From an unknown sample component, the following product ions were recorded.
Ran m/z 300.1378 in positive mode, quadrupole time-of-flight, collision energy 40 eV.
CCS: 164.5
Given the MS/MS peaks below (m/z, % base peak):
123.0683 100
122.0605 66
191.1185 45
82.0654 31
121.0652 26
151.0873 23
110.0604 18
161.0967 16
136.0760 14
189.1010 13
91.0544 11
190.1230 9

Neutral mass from [M+H]+: 300.1378 - 1.0073 = 299.1305 Da.
Accurate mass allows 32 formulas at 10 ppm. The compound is C13H21N3O3S (+0.5 ppm, 5 rings plus double bonds).
Working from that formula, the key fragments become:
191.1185 C11H15N2O+, loss of C2H7NO2S
151.0873 C8H11N2O+, loss of C5H11NO2S
123.0683 C7H9NO+, loss of C6H13N2O2S
122.0605 C7H8NO+, loss of C6H14N2O2S
82.0654 C5H8N+, loss of C8H14N2O3S
Interpreted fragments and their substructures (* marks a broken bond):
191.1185 *C1CCN(Cc2cc(OC)ccn2)C1
123.0683 *Cc1cc(OC)ccn1
122.0605 *Cc1cc(OC)ccn1
82.0654 *CN1CCC(*)C1
So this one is N-ethyl-1-[(4-methoxypyridin-2-yl)methyl]pyrrolidine-3-sulfonamide, C13H21N3O3S, with SMILES CCNS(=O)(=O)C1CCN(Cc2cc(OC)ccn2)C1.
